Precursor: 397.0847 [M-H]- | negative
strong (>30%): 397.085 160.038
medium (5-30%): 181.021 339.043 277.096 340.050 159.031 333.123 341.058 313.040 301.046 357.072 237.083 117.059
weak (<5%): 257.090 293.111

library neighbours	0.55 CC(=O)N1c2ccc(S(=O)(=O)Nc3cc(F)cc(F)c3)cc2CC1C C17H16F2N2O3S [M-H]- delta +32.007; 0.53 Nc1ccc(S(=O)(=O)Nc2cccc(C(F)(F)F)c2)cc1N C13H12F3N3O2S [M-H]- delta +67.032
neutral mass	398.0912
formula	C18H17F3N2O3S
name	N-[3-(difluoromethyl)-4-fluorophenyl]-1-propanoyl-2,3-dihydro-1H-indole-6-sulfonamide
smiles	CCC(=O)N1CCc2ccc(S(=O)(=O)Nc3ccc(F)c(C(F)F)c3)cc21
instrument	Bruker timsTOF Pro 2
collision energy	40 eV
ccs	186.8
